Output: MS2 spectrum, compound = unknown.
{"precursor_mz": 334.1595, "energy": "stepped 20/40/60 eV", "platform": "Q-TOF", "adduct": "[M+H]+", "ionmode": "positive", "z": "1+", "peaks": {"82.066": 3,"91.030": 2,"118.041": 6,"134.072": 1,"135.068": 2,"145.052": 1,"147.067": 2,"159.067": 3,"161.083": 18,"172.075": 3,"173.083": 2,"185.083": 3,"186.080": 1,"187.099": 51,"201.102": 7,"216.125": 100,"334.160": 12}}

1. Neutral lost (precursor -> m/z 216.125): C4H4F2N2
2. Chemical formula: C15H17F2N7
3. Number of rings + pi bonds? 10
4. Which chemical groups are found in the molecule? tertiary amine, nitrile, piperazine, imidazole, pyrimidine
5. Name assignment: 2-(4-{[1-(difluoromethyl)-1H-imidazol-2-yl]methyl}piperazin-1-yl)-6-methylpyrimidine-4-carbonitrile
6. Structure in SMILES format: Cc1cc(C#N)nc(N2CCN(Cc3nccn3C(F)F)CC2)n1
